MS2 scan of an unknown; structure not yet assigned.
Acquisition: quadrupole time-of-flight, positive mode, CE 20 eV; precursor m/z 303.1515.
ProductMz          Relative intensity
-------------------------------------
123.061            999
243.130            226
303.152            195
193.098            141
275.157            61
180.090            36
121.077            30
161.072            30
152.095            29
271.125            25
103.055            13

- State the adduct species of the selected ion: [M+H]+
- Determine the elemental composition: C17H19FN2O2
- What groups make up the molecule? amide, methoxy, aniline nitrogen, benzene ring, aryl fluoride
- Deduced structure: COCC(=O)Nc1cccc(NCc2cc(F)ccc2C)c1
